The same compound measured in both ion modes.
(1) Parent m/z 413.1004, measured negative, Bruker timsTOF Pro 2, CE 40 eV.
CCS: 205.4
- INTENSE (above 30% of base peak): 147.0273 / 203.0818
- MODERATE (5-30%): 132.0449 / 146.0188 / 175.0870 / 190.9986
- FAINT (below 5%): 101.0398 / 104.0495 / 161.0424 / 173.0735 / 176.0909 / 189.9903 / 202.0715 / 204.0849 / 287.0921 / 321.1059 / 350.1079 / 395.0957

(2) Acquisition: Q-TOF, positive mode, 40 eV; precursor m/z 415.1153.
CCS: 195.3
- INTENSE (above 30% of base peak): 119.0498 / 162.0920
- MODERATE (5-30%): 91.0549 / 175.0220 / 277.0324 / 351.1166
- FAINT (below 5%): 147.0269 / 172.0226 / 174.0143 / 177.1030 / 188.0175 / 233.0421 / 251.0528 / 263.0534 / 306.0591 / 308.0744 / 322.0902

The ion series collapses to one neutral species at 414.1077 from 413.1004 as [M-H]-; 414.1080 from 415.1153 as [M+H]+.
1. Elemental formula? C21H22N2O3S2
2. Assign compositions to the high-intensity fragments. from the [M-H]- precursor, 203.0818 C11H11N2O2-, 190.9986 C10H7S2-, 175.0870 C10H11N2O-, 147.0273 C9H7S-, 146.0188 C9H6S-
3. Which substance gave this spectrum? N-{[3-(ethylcarbamoyl)phenyl]methyl}-3-(methanesulfinylmethyl)-1-benzothiophene-2-carboxamide
4. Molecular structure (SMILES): CCNC(=O)c1cccc(CNC(=O)c2sc3ccccc3c2CS(C)=O)c1
